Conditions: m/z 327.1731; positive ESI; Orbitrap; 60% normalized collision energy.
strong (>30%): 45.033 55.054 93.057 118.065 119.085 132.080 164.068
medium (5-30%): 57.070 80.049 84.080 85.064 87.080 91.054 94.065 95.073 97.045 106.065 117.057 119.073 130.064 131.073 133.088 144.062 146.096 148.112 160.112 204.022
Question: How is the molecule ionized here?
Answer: [M+H]+
Question: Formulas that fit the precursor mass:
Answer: C14H28FO5P (0.0 ppm), C11H27ClN6OS (+0.8 ppm), C17H19FN6 (+0.9 ppm), C16H26N2O3S (-1.8 ppm), C9H23FN8O2S (+2.9 ppm); 19 CHNOPSFCl formulas within 5 ppm
Question: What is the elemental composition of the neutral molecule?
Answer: C16H26N2O3S
Question: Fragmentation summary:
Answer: 160.112 C11H14N+, 132.080 C9H10N+, 119.085 C9H11+, 118.065 C8H8N+, 93.057 C6H7N+, 87.080 C5H11O+, 55.054 C4H7+, 45.033 C2H5O+
Question: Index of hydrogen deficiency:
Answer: 5
Question: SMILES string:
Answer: COCC(C)CS(=O)(=O)N1CCCC1CCc1ccccn1
